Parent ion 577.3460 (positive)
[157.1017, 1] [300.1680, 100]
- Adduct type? [2M+Na]+
- Exact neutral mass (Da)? 277.1790
- Write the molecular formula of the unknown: C15H23N3O2
- Which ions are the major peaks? 300.1680 C15H23N3NaO2+
- Which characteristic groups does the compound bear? urea, pyridine, morpholine
- Inferred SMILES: CCC1(C)CN(C(=O)NCc2cccc(C)n2)CCO1
- Instrument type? Bruker timsTOF Pro 2
- Collision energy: 20 eV
- CCS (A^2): 240.1
